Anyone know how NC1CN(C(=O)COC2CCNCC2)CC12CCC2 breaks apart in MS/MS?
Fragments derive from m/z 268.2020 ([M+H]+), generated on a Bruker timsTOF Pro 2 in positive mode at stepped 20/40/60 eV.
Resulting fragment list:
(268.203;100)|(185.129;44)|(84.082;31)|(110.097;22)|(168.103;4)
